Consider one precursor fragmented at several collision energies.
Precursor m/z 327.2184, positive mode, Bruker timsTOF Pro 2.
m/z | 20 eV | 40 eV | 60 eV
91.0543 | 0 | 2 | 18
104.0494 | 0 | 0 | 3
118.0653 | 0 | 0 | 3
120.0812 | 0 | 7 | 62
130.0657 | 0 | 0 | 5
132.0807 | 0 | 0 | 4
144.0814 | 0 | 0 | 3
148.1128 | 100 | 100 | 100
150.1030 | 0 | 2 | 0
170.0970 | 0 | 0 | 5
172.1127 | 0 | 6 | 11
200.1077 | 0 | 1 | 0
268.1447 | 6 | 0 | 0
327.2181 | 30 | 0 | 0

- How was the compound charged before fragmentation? [M+H]+
- Exercise: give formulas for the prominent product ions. 172.1127 C12H14N+; 148.1128 C10H14N+; 120.0812 C8H10N+; 91.0543 C7H7+
- Give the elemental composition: C19H26N4O
- Annotation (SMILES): CCN(C)C(C(=O)N1CCCC1Cn1cccn1)c1ccccc1
